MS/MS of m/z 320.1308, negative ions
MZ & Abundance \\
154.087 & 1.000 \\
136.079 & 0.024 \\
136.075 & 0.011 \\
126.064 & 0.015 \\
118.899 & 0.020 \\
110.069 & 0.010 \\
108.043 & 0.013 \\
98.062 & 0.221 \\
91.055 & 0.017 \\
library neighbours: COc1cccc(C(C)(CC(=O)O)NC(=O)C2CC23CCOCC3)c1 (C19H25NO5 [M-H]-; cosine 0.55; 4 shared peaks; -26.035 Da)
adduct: [M-H]-
candidate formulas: C17H20FNO4 (+1.4 ppm), C18H16FN5 (-2.8 ppm), C11H22F3NO6 (-5.7 ppm), C15H20ClN5O (+7.6 ppm); 37 CHNOPSFCl formulas within 10 ppm
formula: C17H20FNO4
fragments: 154.087 C8H12NO2-; 98.062 C5H8NO-
rdbe: 8
smiles: O=C(O)C(CNC(=O)C12CCCC1OCC2)c1ccc(F)cc1
instrument: Bruker timsTOF Pro 2
collision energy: 60 eV
ccs: 175.6
